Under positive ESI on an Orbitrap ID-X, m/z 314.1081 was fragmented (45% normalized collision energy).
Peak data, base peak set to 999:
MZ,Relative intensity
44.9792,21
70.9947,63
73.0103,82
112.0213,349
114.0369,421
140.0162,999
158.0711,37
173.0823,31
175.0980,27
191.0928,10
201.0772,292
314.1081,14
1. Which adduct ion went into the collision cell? [M+H]+
2. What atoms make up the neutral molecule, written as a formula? C15H15N5OS
3. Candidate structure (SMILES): Cc1nc(-c2cccc(NC(=O)c3sc(C)nc3C)c2)n[nH]1
